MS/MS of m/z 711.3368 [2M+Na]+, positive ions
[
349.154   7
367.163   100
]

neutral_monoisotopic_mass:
344.1736
Formula:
C19H24N2O4
Annotate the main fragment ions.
367.163 C19H24N2NaO4+
MS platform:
Bruker timsTOF Pro 2
Collision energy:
60 eV
CCS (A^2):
264.2
